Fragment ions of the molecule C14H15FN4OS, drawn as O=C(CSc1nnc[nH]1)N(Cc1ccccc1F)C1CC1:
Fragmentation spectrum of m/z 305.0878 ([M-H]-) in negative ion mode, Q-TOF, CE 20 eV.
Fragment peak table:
abundant: 139.992 [C4H2N3OS-] | less abundant: 98.989	99.997 [C2H2N3S-]	111.998 [C3H2N3S-]	305.088 [C14H14FN4OS-] | low abundance: 112.982
CCS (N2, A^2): 166.2
